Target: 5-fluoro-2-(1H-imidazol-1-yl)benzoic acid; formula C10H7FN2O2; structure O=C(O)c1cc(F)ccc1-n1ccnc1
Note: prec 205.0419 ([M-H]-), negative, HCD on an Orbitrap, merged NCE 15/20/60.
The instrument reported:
dominant (above 30% of base peak): 161.0518 [C9H6FN2-], 110.0407 | intermediate (5-30%): 50.0032 [C3N-] | minor (below 5%): 90.0344, 67.0297 [C3H3N2-], 134.0409
